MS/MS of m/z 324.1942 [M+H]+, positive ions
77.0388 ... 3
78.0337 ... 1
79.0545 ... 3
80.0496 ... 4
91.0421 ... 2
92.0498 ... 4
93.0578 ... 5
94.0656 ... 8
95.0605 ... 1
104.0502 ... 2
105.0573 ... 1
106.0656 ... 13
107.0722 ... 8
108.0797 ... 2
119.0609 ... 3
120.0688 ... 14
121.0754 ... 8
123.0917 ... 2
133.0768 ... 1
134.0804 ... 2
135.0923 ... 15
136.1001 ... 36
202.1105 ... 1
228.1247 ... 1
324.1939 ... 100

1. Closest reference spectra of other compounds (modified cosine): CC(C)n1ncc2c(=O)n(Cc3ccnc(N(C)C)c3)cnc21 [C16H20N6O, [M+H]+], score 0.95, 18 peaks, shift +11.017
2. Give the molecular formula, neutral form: C17H21N7
3. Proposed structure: Cc1cc(C)n(-c2cncc(NCc3ccnc(N(C)C)c3)n2)n1
4. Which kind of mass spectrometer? Bruker timsTOF Pro 2
5. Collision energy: stepped 20/40/60 eV
6. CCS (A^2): 177.1
